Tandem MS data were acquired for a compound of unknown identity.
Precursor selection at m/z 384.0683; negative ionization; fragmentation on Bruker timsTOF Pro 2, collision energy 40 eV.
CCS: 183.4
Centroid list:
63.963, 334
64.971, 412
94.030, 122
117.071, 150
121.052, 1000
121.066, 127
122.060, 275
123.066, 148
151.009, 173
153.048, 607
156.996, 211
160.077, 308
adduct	[M-H]-
neutral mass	385.0751
fragments	160.077 C10H10NO-; 153.048 C9H10Cl-; 117.071 C9H9-; 94.030 C5H4NO-; 64.971 HO2S-; 63.963 O2S-
formula	C17H20ClNO5S
rdbe	8
smiles	Clc1ccccc1C(C)(C)C(=O)N1CC2(C1)C(C(=O)O)CCS2(=O)=O
name	2-[2-(2-chlorophenyl)-2-methylpropanoyl]-5,5-dioxo-5lambda6-thia-2-azaspiro[3.4]octane-8-carboxylic acid
